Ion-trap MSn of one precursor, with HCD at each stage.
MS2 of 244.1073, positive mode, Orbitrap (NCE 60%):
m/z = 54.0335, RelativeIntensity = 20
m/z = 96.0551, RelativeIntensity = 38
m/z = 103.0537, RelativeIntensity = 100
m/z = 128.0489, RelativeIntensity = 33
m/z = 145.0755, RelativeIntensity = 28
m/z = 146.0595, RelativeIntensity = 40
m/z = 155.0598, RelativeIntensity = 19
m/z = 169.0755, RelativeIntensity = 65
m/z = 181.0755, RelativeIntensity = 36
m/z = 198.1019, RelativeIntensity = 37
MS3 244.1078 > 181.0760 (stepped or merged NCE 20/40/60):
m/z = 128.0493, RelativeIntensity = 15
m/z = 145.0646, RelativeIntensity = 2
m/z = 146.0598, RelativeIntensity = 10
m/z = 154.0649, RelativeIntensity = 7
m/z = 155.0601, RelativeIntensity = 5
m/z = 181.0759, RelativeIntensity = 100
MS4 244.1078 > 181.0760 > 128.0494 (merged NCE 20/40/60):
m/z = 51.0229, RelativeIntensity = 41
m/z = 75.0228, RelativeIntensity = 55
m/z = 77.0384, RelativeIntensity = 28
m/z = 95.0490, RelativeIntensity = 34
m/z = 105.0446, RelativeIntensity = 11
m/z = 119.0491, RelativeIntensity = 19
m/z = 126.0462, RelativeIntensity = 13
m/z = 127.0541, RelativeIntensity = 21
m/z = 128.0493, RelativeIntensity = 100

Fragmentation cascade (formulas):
C13H14N3O2+ -(CH5NO2)-> C12H9N2+ -(C3H3N)-> C9H6N+
Q: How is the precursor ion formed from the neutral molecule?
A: [M+H]+
Q: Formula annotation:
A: C13H13N3O2
Q: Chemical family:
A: Amino acids, peptides, and analogues
Q: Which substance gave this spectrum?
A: (2S)-3-phenyl-2-[(pyrimidin-2-yl)amino]propanoic acid
Q: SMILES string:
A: O=C(O)C(Cc1ccccc1)Nc1ncccn1
